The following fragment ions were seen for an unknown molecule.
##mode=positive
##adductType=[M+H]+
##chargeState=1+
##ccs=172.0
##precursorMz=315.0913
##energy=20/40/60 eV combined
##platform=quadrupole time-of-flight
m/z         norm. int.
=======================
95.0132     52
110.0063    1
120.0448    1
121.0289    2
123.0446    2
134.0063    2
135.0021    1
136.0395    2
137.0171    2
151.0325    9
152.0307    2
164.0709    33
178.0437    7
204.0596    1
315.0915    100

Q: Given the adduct [M+H]+, what is the neutral mass? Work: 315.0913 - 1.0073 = 314.0840 Da.
Accurate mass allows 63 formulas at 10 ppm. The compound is C15H14N4O2S (+0.9 ppm, 11 rings plus double bonds).
Candidate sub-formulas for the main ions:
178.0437 C8H8N3S+, loss of C7H7NO2
164.0709 C9H10NO2+, loss of C6H5N3S
95.0132 C5H3O2+, loss of C10H12N4S
Likely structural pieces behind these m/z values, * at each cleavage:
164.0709 *CCN(CC*)C(=O)c1ccoc1
95.0132 *C(=O)c1ccoc1
The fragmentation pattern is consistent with O=C(c1ccoc1)N1CCN(c2ncnc3ccsc23)CC1, formula C15H14N4O2S.
